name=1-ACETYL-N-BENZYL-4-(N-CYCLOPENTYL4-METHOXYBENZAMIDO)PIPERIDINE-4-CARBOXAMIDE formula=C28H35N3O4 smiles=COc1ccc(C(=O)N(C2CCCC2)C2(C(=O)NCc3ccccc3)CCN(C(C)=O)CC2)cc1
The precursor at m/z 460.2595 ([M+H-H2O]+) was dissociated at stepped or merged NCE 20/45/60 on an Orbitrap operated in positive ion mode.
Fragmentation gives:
```text
[65.0383, 3]
[91.0538, 100]
[110.0597, 3]
[151.0863, 2]
[258.1234, 3]
[350.1861, 19]
[392.1971, 6]
[460.2598, 20]
```
